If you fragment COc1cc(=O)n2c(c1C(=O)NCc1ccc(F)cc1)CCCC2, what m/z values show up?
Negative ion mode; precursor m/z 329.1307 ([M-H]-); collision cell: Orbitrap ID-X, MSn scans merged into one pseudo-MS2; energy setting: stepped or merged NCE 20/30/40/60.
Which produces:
MAJOR, 30-100%:
94.0297 [C5H4NO-] 120.0455 [C7H6NO-] 148.0766 [C9H10NO-]
MODERATE, 5-30%:
41.0031 [C2HO-] 120.0819 [C8H10N-] 146.0610 [C9H8NO-] 162.0559 [C9H8NO2-] 163.0637 [C9H9NO2-] 178.0866 [C10H12NO2-] 297.1032 [C17H14FN2O2-] 329.1298 [C18H18FN2O3-]
MINOR, 0-5%:
41.9984 [CNO-]
